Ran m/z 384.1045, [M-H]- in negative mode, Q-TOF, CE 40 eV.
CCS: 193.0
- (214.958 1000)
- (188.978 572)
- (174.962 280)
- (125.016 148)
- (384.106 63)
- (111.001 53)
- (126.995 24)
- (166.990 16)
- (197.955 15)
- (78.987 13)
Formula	C18H24ClNO4S
Precursor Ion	C18H23ClNO4S-
Fragments	214.958 C8H4ClO3S-, 188.978 C7H6ClO2S-, 174.962 C6H4ClO2S-, 111.001 C6H4Cl-
Name	2-(4-chlorobenzenesulfonyl)-1-{7,7-dimethyl-6-oxa-9-azaspiro[4.5]decan-9-yl}ethan-1-one
Smiles	CC1(C)CN(C(=O)CS(=O)(=O)c2ccc(Cl)cc2)CC2(CCCC2)O1
